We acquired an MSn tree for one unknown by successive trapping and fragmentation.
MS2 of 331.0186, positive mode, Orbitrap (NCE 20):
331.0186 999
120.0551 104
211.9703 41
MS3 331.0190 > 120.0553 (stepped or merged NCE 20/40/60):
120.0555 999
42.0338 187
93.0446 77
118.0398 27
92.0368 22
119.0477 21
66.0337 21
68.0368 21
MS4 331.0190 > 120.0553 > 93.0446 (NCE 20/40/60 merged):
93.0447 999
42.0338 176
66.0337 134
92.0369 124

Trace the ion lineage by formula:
C14H12BrN4O+ -(C8H6BrNO)-> C6H6N3+ -(CHN)-> C5H5N2+
By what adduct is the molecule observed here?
[M+H]+
Which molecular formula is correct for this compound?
C14H11BrN4O
Best-matching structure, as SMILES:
Cc1ccc(NC(=O)c2ccc3nccn3n2)c(Br)c1
